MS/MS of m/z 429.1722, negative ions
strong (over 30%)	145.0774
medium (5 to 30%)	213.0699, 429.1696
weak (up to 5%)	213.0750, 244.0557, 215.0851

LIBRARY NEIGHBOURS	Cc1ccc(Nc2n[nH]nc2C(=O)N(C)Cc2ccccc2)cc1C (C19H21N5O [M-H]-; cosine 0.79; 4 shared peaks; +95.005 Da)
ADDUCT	[M-H]-
FORMULA	C20H26N6O3S
PRECURSOR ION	C20H25N6O3S-
GROUPS	amide; imide; urea; thioether; benzene ring
SMILES	c1ccc(CC)c(-n2cnnc2SCC(=O)NC2CCC(C(=O)NC(N)=O)CC2)c1
NAME	N-{4-[(carbamoylamino)carbonyl]cyclohexyl}-2-{[4-(2-ethylphenyl)-4H-1,2,4-triazol-3-yl]sulfanyl}acetamide
INSTRUMENT	Bruker timsTOF Pro 2
COLLISION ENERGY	20 eV
CCS	197.0
